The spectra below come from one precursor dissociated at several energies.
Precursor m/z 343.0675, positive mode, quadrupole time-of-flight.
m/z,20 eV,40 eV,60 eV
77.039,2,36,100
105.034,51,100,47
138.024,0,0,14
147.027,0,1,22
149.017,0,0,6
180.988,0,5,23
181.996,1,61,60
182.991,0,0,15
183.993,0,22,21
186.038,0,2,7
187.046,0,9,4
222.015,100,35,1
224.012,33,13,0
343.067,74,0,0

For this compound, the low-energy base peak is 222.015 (C11H9ClNS+) and the high-energy base peak is 77.039 (C6H5+).
Adduct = [M+H]+
Fragments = 222.015 C11H9ClNS+, 105.034 C7H5O+, 77.039 C6H5+
Formula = C18H15ClN2OS
Smiles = N(Cc1nc(-c2ccc(Cl)cc2)c(C)s1)C(=O)c1ccccc1
